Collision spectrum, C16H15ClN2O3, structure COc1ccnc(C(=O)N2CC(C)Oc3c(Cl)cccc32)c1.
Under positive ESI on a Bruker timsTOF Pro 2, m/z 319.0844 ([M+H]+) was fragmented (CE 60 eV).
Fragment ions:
- MAJOR, > 30 %: 108.045,93.021
- MODERATE, 5–30 %: 78.034
- MINOR, ≤ 5 %: 154.006,126.055,76.019
